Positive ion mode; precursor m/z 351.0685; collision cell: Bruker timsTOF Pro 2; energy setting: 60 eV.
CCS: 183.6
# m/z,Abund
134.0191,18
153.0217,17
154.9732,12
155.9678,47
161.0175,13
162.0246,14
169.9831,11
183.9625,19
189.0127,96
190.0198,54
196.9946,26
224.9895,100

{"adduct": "[M+H]+", "formula": "C15H15ClN4O2S", "smiles": "Cn1cc(C(=O)N2CC(=O)N(C3CC3)C2)c(-c2ccc(Cl)s2)n1"}
